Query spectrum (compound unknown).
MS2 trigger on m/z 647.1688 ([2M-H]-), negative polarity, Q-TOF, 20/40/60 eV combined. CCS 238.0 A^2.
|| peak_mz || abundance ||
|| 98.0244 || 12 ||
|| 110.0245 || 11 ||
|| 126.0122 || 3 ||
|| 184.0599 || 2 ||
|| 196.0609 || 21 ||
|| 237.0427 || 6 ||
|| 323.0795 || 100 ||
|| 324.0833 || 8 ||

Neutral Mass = 324.0877
Precursor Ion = C30H33Cl2N4O8-
Fragments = 323.0795 C15H16ClN2O4-, 196.0609 C9H10NO4-, 126.0122 C6H5ClN-, 110.0245 C5H4NO2-, 98.0244 C4H4NO2-
Formula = C15H17ClN2O4
Rdbe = 8
Groups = carboxylic acid; amide; lactam; benzene ring; aryl chloride
Smiles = CC(CNC(=O)C1CC(=O)N(c2ccccc2Cl)C1)C(=O)O
